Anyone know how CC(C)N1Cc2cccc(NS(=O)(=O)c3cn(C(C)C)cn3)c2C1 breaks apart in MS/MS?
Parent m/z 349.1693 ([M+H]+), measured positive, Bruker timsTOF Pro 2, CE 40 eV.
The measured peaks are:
106.0652  5 (C7H8N+)
111.0917  3 (C6H11N2+)
118.0651  4 (C8H8N+)
119.0732  10 (C8H9N+)
120.0801  5 (C8H10N+)
130.9915  2 (C3H3N2O2S+)
132.0702  7
133.0764  100 (C8H9N2+)
161.1078  45 (C10H13N2+)
172.0867  5
173.0383  7
174.1138  4 (C11H14N2+)
175.1234  19 (C11H15N2+)
176.1310  21 (C11H16N2+)
186.1034  6
214.1336  6
236.0487  3 (C10H10N3O2S+)
278.0964  4 (C13H16N3O2S+)
307.1223  5 (C14H19N4O2S+)
349.1691  3 (C17H25N4O2S+)
CCS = 184.2
